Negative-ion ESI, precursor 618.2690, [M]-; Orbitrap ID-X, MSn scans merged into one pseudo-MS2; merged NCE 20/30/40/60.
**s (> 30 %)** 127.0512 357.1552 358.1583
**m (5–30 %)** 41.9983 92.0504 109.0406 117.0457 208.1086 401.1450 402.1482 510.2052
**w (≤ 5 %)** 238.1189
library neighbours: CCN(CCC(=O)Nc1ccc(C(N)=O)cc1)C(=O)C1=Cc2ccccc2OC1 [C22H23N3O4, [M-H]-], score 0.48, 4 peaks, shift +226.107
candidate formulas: C33H38N4O8 (-0.8 ppm), C33H44ClFN2O4S (-1.6 ppm), C26H38N10O6S (-1.9 ppm), C20H37F3N10O9 (-2.0 ppm), C27H48ClN6O2PS2 (-3.5 ppm); 329 CHNOPSFCl formulas within 5 ppm
formula: C33H38N4O8
fragments: 401.1450 C19H21N4O6-; 127.0512 C5H7N2O2-; 117.0457 C7H5N2-; 109.0406 C5H5N2O-; 92.0504 C6H6N-; 41.9983 CNO-
diagnostic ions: 41.9983 = cyanate
groups: carboxylic acid; amide; carbamate; benzene ring
smiles: O=C(NC(CCC(=O)NCCCCC(NC(=O)OCc1ccccc1)C(=O)Nc1ccccc1)C(=O)O)OCc1ccccc1
